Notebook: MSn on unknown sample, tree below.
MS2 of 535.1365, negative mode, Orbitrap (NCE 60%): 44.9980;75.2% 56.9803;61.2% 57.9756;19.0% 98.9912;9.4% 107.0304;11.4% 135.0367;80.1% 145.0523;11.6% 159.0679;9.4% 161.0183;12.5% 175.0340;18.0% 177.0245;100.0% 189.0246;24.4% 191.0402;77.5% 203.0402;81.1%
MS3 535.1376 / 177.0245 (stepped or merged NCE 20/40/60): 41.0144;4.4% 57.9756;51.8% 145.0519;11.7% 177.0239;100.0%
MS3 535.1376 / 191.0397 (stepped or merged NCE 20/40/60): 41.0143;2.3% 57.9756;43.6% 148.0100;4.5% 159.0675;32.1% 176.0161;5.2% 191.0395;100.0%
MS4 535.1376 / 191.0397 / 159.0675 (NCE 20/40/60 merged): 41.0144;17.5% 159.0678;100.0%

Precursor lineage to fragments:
C26H21F2N6O3S-, minus C19H16F2N2O3 gives C7H5N4S-
C26H21F2N6O3S-, minus C18H14F2N2O3 gives C8H7N4S-, minus S gives C8H7N4-
adduct	[M+HCOO]-
formula	C25H20F2N6OS
smiles	Cn1c(SCC(=O)N2N=C(c3ccc(F)cc3)CC2c2ccc(F)cc2)nnc1-c1ccncc1
